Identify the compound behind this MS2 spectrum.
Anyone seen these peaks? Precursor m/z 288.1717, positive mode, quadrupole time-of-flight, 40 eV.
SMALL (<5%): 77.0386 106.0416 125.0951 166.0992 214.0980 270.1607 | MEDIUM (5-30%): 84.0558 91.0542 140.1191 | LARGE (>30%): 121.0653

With [M+H]+ as the ion type, we get M = 288.1717 - 1.0073 = 287.1644.
Elemental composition C16H21N3O2 (+3.6 ppm, RDBE 8), picked from 16 formulas within 10 ppm.
Product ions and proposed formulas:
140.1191 C7H14N3+, loss of C9H8O2
121.0653 C8H9O+, loss of C8H13N3O
91.0542 C7H7+, loss of C9H15N3O2; benzyl/tropylium
84.0558 C3H6N3+, loss of C13H16O2
77.0386 C6H5+, loss of C10H17N3O2; phenyl
Confirmed: COc1cccc(CC(=O)Nc2cc(C(C)(C)C)n[nH]2)c1 (C16H21N3O2).
